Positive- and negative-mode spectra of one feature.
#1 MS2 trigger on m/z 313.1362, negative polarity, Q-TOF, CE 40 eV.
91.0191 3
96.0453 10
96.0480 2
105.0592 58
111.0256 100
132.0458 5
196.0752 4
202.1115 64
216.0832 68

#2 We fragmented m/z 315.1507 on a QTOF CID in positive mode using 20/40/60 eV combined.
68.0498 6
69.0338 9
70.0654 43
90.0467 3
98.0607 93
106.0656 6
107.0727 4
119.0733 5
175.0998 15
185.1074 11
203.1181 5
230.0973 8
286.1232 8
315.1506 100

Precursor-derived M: 314.1435 from 313.1362 as [M-H]-, 314.1434 from 315.1507 as [M+H]+.
1. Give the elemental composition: C18H19FN2O2
2. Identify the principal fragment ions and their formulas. from the [M+H]+ precursor, 286.1232 C17H17FNO2+; 185.1074 C12H13N2+; 98.0607 C5H8NO+; 70.0654 C4H8N+; 69.0338 C4H5O+
3. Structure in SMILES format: O=C(Nc1cccc(COc2cccc(F)c2)c1)C1CCNC1
4. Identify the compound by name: N-{3-[(3-fluorophenoxy)methyl]phenyl}pyrrolidine-3-carboxamide
